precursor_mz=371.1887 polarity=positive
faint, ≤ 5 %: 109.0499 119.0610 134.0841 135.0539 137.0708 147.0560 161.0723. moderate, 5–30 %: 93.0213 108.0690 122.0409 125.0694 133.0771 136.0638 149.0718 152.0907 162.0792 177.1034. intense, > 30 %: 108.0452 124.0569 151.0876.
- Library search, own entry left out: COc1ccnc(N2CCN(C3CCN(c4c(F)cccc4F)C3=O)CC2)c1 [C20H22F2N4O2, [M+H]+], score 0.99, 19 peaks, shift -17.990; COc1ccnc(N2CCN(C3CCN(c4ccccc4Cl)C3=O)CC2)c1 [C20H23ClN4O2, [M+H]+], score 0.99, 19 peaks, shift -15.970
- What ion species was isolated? [M+H]+
- Possible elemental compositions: C20H23FN4O2 (+2.5 ppm), C13H28F2N6S2 (+7.9 ppm), C14H28ClFN4O4 (+8.4 ppm); 65 CHNOPSFCl formulas within 10 ppm
- Neutral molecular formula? C20H23FN4O2
- What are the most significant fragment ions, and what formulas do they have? 162.0792 C9H10N2O+, 124.0569 C7H7FN+, 122.0409 C7H5FN+
- Proposed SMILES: COc1ccnc(N2CCN(C3CCN(c4ccccc4F)C3=O)CC2)c1
- Instrument: Bruker timsTOF Pro 2
- Collision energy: 60 eV
- Collision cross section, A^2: 185.8
